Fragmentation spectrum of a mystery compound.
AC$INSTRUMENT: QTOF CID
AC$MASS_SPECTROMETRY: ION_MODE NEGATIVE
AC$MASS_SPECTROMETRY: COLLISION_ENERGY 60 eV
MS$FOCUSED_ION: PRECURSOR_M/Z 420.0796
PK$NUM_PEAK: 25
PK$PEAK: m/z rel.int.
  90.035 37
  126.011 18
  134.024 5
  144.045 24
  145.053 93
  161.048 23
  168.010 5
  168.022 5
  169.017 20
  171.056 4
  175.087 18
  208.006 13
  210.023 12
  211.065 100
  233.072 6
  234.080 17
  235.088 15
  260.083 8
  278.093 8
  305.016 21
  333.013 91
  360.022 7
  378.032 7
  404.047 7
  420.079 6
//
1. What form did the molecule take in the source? [M-H]-
2. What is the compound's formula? C19H20ClN3O4S
3. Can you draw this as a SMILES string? CC(C)NC(=O)c1ccc(Cl)c(NS(=O)(=O)c2ccc3c(c2)CCC(=O)N3)c1
